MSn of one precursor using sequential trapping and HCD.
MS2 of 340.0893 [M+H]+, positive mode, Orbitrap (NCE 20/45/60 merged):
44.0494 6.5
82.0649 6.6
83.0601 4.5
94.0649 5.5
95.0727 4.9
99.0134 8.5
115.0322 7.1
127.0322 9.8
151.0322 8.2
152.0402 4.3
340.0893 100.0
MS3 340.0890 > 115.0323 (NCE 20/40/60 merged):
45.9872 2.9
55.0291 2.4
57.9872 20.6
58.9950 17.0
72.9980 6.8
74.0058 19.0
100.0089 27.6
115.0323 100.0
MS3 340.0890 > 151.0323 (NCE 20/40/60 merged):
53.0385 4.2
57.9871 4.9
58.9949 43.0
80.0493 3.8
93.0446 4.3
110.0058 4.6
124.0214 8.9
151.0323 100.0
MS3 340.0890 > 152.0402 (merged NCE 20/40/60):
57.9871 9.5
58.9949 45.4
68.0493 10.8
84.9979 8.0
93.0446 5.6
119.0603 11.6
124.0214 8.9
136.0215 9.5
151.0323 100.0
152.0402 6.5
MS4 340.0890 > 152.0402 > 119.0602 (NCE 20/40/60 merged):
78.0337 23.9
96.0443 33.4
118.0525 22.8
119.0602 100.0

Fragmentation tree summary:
C13H18N5O2S2+ -(C9H11N3O2S)-> C4H7N2S+
C13H18N5O2S2+ -(C6H11N3O2S)-> C7H7N2S+
C13H18N5O2S2+ -(C6H10N3O2S)-> C7H8N2S+ -(HS)-> C7H7N2+
{"formula": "C13H17N5O2S2", "smiles": "Cn1ccnc1S(=O)(=O)N1CC2CN(c3nccs3)CC2C1"}
